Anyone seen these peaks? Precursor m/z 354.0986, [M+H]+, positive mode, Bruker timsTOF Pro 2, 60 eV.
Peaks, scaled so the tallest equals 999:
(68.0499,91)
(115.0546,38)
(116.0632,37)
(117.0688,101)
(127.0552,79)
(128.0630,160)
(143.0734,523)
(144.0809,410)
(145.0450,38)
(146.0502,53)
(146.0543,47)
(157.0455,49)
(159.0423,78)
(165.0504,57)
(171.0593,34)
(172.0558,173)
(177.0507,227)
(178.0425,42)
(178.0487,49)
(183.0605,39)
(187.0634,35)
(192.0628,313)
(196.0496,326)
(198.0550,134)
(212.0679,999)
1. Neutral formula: C14H18F3NO4S
2. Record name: 1-(2-methoxyethanesulfonyl)-5-[3-(trifluoromethyl)phenyl]pyrrolidin-3-ol
3. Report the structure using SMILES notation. COCCS(=O)(=O)N1CC(O)CC1c1cccc(C(F)(F)F)c1
